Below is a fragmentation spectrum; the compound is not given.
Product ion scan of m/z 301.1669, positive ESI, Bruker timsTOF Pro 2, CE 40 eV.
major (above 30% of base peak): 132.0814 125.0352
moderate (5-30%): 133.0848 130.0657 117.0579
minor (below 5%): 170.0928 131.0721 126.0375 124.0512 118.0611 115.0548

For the [M+H]+ case the neutral comes to 301.1669 - 1.0073 = 300.1596 Da.
Against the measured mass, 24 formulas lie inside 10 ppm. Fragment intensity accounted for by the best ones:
C13H21FN4O3 -0.5 ppm, 88%
C16H20N4O2 +3.3 ppm, 93%
C13H24N4O2S -7.9 ppm, 90%
The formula C16H20N4O2 best accounts for the observed fragments, at +3.3 ppm and RDBE 9.
Assigned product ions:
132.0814 C9H10N+, loss of C7H11N3O2
130.0657 C9H8N+, loss of C7H13N3O2
125.0352 C5H5N2O2+, loss of C11H16N2
117.0579 C8H7N+, loss of C8H14N3O2
The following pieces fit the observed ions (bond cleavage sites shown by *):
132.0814 *C1CCCc2cccnc21
130.0657 *C1CCCc2cccnc21
125.0352 *C(=O)c1cc(O)n(C)n1
117.0579 *CCCc1cccnc1*
Everything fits N-ethyl-5-hydroxy-1-methyl-N-(5,6,7,8-tetrahydroquinolin-8-yl)-1H-pyrazole-3-carboxamide, C16H20N4O2, SMILES CCN(C(=O)c1cc(O)n(C)n1)C1CCCc2cccnc21.
